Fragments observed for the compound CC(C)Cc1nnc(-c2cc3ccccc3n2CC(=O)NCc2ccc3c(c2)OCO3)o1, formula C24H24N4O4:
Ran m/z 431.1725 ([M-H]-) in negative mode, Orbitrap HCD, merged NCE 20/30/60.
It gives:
[100.0762, 26]
[116.0508, 18]
[141.0460, 75]
[142.0660, 51]
[240.1134, 21]
[254.1290, 20]
[296.1266, 17]
[330.0870, 12]
[431.1718, 100]
